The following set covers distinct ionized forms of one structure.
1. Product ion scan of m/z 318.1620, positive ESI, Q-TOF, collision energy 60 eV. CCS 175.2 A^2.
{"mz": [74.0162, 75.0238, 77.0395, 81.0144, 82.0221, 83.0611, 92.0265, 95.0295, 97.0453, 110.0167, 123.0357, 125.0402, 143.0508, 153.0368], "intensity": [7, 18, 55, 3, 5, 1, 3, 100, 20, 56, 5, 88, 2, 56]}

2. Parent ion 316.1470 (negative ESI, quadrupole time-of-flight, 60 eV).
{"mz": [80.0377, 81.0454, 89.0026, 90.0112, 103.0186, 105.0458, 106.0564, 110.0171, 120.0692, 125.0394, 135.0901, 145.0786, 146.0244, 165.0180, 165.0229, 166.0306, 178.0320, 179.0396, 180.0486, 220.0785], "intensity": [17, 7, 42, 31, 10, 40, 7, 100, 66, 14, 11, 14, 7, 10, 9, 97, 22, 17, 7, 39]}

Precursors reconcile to 317.1547 from 318.1620 as [M+H]+; 317.1543 from 316.1470 as [M-H]-.
Q: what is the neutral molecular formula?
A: C17H20FN3O2
Q: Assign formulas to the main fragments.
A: from the [M-H]- precursor, 220.0785 C12H11FNO2-; 166.0306 C8H5FNO2-; 120.0692 C7H8N2-; 105.0458 C6H5N2-; 89.0026 C6HO-
Q: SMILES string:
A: COc1cc(C(=O)N2CCC(Cc3ncc[nH]3)CC2)ccc1F
